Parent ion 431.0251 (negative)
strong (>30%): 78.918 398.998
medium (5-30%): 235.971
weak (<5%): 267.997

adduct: [M-H]-
formula: C19H17BrN2O5
diagnostic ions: 78.918 = bromide
smiles: COC(=O)N1CCc2ccc(Br)cc2C1C(=O)Nc1ccc2c(c1)OCO2
instrument: Orbitrap ID-X, MSn scans merged into one pseudo-MS2
collision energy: stepped or merged NCE 15/20/40/60
